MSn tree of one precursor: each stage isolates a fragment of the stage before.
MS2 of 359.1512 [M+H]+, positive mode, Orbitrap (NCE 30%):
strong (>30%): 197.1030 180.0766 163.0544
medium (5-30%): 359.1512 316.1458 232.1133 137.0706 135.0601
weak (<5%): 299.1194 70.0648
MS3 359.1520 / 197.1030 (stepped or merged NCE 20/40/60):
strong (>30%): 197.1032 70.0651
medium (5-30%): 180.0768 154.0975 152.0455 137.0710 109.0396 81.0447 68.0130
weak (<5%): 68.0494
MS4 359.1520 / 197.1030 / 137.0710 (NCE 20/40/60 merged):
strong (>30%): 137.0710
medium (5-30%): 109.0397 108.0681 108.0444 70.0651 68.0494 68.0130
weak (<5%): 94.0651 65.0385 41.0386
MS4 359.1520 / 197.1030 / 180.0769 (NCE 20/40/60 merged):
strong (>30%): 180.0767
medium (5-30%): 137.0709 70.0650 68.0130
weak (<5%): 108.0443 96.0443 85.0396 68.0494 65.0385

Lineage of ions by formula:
C18H20FN4O3+, minus C10H7FO gives C8H13N4O2+, minus CH4N2O gives C7H9N2O+
C18H20FN4O3+, minus C10H7FO gives C8H13N4O2+, minus H3N gives C8H10N3O2+
Which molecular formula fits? C18H19FN4O3
Q: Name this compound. N-[(3S)-1-(2,6-dioxo-1,2,3,6-tetrahydropyrimidin-4-yl)pyrrolidin-3-yl]-4-(2-fluorophenyl)but-3-enamide
Give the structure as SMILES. C1(NC(=O)CC=Cc2ccccc2F)CCN(c2cc(=O)[nH]c(=O)[nH]2)C1
